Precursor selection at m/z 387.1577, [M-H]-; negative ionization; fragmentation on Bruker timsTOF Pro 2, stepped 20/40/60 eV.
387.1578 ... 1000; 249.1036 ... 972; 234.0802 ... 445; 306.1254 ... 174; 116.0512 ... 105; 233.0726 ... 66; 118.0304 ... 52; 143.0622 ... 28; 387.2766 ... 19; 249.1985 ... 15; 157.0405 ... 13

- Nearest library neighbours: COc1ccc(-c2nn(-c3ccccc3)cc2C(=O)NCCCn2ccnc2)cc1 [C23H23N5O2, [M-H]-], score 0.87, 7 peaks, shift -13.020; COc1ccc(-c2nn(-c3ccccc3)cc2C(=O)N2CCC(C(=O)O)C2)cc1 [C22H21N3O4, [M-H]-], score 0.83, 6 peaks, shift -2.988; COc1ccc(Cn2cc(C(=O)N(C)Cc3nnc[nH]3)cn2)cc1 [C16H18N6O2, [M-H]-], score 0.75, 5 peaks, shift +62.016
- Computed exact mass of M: 388.1648
- Possible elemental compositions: C21H20N6O2 (+0.5 ppm), C16H23F3N6S (-1.9 ppm), C18H21FN6O3 (-2.4 ppm), C19H19F3N6 (+6.8 ppm), C20H27F3O2S (-8.8 ppm); 108 CHNOPSFCl formulas within 10 ppm
- Which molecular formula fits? C21H20N6O2
- Precursor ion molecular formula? C21H19N6O2-
- Write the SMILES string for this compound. COc1ccc(-c2nn(-c3ccccc3)cc2C(=O)N(C)Cc2nnc[nH]2)cc1
- What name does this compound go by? 3-(4-methoxyphenyl)-N-methyl-1-phenyl-N-[(4H-1,2,4-triazol-3-yl)methyl]-1H-pyrazole-4-carboxamide
